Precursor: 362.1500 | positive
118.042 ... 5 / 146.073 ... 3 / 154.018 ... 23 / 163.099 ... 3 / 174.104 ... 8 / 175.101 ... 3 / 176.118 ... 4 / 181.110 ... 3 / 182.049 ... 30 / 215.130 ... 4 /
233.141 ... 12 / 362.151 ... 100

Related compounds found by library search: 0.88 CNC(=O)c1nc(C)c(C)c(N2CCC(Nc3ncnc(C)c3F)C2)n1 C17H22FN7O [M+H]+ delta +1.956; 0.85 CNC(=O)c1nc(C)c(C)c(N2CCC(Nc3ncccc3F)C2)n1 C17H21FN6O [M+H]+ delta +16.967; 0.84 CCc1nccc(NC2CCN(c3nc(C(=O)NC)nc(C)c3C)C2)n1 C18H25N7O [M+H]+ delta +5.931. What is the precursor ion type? [M+H]+. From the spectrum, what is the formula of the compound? C16H20ClN7O. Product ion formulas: 233.141 C12H17N4O+; 182.049 C8H9ClN3+; 154.018 C6H5ClN3+. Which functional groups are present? amide; pyrrolidine; pyrimidine; aryl chloride. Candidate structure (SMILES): Clc1cncnc1NC1CCN(c2nc(C(=O)NC)nc(C)c2C)C1. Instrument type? Bruker timsTOF Pro 2. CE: stepped 20/40/60 eV. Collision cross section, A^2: 188.9.
